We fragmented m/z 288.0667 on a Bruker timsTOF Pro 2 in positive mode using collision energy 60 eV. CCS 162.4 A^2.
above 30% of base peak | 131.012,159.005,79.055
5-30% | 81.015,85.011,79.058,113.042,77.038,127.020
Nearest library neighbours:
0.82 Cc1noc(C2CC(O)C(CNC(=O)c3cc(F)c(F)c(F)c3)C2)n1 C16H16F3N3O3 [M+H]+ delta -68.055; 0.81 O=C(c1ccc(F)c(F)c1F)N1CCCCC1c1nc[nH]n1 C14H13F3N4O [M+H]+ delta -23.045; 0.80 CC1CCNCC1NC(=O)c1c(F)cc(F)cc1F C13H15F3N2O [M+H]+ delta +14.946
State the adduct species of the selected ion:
[M+H-H2O]+
Exact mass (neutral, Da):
305.0697
Elemental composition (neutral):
C13H14F3NO2S
Precursor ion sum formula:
C13H13F3NOS+
Which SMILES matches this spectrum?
O=C(NCC1(O)CCSCC1)c1c(F)ccc(F)c1F
